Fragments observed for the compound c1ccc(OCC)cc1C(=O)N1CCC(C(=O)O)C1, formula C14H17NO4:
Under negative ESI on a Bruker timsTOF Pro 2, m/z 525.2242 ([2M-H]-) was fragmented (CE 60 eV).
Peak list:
121.0658 65 C8H9O-
148.0383 21
164.0721 350 C9H10NO2-
218.1187 999 C13H16NO2-
262.1079 283 C14H16NO4-
